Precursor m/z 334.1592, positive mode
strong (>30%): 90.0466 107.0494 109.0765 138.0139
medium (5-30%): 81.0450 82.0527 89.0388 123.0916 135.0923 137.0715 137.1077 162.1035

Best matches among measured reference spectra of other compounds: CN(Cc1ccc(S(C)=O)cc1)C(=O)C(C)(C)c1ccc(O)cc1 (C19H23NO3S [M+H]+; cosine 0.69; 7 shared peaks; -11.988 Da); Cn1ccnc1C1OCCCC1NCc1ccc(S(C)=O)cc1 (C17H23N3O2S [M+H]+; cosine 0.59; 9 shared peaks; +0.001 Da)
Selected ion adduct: [M+H]+
Candidate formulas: C12H26F3N3S2 (-0.3 ppm), C12H26F2NO5P (+0.8 ppm), C17H23N3O2S (+2.5 ppm); 48 CHNOPSFCl formulas within 10 ppm
Formula: C17H23N3O2S
Output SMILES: C1(NCc2ccc(S(C)=O)cc2)CCOC1c1nccn1CC
MS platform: Bruker timsTOF Pro 2
Which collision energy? 60 eV
CCS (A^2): 173.6
